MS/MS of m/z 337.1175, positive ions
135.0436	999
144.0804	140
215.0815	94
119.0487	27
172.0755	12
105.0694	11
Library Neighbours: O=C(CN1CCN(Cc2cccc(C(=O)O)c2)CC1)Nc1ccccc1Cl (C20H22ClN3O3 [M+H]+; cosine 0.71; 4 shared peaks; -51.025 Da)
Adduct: [M+H]+
Formula: C19H16N2O4
Smiles: Cc1ccc(-c2cc(C(=O)NCc3ccc4c(c3)OCO4)no2)cc1
Instrument: Orbitrap ID-X
Collision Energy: NCE 20%
